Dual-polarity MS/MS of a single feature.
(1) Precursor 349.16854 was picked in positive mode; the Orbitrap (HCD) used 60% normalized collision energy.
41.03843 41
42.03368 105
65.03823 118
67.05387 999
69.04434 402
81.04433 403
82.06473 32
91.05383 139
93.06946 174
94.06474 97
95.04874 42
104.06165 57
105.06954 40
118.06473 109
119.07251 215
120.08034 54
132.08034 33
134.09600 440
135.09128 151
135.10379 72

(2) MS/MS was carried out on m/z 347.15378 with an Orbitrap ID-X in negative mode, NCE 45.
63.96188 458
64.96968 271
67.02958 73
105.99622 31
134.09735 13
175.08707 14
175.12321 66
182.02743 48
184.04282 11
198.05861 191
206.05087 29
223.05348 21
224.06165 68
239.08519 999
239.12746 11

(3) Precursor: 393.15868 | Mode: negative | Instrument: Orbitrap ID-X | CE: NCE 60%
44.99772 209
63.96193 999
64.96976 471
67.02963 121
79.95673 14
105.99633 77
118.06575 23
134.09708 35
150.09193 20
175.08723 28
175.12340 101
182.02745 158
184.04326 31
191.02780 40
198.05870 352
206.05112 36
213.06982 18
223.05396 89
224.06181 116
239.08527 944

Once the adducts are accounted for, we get 348.1613 from 349.16854 as [M+H]+, 348.1611 from 347.15378 as [M-H]-, 348.1605 from 393.15868 as [M+HCOO]-.
Molecular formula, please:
C17H24N4O2S
Which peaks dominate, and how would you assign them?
from the [M-H]- precursor, 239.08519 C11H15N2O2S-, 198.05861 C9H12NO2S-, 67.02958 C3H3N2-, 64.96968 HO2S-, 63.96188 O2S-
Any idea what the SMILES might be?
Cc1ccc(S(=O)(=O)NC2CC(Cn3cccn3)C2)cc1N(C)C
